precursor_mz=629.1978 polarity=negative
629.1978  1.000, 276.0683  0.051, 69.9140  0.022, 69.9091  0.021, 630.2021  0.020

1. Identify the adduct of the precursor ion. [M-H]-
2. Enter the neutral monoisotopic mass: 630.2070
3. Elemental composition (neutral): C31H38N2O8S2
4. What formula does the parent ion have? C31H37N2O8S2-
5. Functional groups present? carboxylic acid, aniline nitrogen, sulfonic acid, benzene ring
6. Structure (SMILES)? CCN1C(=CC=CC2=[N+](CCCCCC(=O)O)c3ccc(S(=O)(=O)O)cc3C2(C)C)C(C)(C)c2cc(S(=O)(=O)[O-])ccc21
7. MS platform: Orbitrap ID-X
8. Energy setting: NCE 20
